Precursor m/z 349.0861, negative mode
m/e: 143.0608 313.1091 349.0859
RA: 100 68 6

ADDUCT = [M+Cl]-
CANDIDATE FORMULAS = C15H19FO6 (+0.4 ppm), C9H23N4O4PS (-3.4 ppm), C16H15FN4O2 (-3.8 ppm), C10H23ClN4O3S (-3.9 ppm); 25 CHNOPSFCl formulas within 5 ppm
FORMULA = C16H15FN4O2
FRAGMENTS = 313.1091 C16H14FN4O2-; 143.0608 C9H7N2-
GROUPS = amide; lactam; pyridine; aryl fluoride
SMILES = O=C(NCc1cncc(N2CCCC2=O)c1)c1cncc(F)c1
INSTRUMENT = Orbitrap ID-X
COLLISION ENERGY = stepped or merged NCE 15/20/60
